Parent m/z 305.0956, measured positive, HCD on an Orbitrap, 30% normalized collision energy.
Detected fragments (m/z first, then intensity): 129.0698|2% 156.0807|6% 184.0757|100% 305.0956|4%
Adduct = [M+H]+
Neutral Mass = 304.0882
Candidate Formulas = C15H16N2O3S (+0.5 ppm), C13H18FO5P (+2.4 ppm), C12H14F2N2O5 (+4.1 ppm); 31 CHNOPSFCl formulas within 5 ppm
Formula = C15H16N2O3S
Fragments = 184.0757 C12H10NO+; 156.0807 C11H10N+
Smiles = O=S(=O)(NCc1cccnc1Oc1ccccc1)C1CC1
Name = N-[(2-PHENOXYPYRIDIN-3-YL)METHYL]CYCLOPROPANESULFONAMIDE
